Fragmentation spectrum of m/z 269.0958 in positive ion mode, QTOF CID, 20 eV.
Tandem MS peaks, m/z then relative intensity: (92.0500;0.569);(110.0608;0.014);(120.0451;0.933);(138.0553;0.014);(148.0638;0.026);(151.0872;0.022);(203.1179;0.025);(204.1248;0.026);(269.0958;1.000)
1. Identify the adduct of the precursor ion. [M+H]+
2. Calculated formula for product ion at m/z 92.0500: C6H6N+
3. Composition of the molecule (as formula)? C12H16N2O3S
4. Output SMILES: Cc1cccc(C(=O)N(C)C2CCS(=O)(=O)C2)n1
